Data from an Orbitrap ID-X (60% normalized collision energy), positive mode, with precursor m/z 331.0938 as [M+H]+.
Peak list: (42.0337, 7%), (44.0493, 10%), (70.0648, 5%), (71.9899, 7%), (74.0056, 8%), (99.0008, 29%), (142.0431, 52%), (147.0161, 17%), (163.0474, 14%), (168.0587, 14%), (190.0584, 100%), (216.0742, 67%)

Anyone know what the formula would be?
C12H13F3N6S
Which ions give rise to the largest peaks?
216.0742 C9H9F3N3+, 190.0584 C7H7F3N3+, 142.0431 C5H8N3S+
Resolved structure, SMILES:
Cc1nnc(N2CCN(c3cc(C(F)(F)F)ncn3)CC2)s1
